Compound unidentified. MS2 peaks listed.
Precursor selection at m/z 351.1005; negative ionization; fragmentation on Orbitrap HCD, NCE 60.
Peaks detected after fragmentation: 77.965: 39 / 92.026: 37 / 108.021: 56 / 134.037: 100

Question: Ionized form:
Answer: [M+Cl]-
Question: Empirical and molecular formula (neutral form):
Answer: C18H20O5
Question: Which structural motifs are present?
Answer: ketone; phenol; methoxy; benzene ring
Question: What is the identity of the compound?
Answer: Loureirin B
Question: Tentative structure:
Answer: COc1cc(OC)c(CCC(=O)c2ccc(O)cc2)c(OC)c1
Question: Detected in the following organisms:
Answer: Garcinia dulcis
